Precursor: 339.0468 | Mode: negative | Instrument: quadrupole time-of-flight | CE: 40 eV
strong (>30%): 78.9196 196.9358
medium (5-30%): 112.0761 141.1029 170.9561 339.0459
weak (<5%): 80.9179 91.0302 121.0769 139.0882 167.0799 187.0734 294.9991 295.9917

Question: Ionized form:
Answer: [M-H]-
Question: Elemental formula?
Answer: C13H17BrN4O2
Question: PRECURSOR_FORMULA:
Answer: C13H16BrN4O2-
Question: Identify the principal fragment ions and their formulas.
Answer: 295.9917 C10H9BrN4O2-, 196.9358 C6H2BrN2O-, 170.9561 C5H4BrN2-, 141.1029 C7H13N2O-, 139.0882 C7H11N2O-, 112.0761 C6H10NO-, 91.0302 C5H3N2-, 78.9196 Br-
Question: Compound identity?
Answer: N-(3-bromopyridin-4-yl)-3-oxo-2-(propan-2-yl)piperazine-1-carboxamide
Question: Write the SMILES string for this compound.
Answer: CC(C)C1C(=O)NCCN1C(=O)Nc1ccncc1Br
